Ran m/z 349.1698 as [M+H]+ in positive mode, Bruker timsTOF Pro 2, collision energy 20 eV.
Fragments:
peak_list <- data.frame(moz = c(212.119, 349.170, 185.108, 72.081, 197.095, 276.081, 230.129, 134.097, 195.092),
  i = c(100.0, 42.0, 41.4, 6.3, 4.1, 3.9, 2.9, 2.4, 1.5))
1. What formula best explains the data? C17H24N4O2S
2. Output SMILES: CCN(CC)S(=O)(=O)c1cc(C)c(C)c(NCc2ncccn2)c1
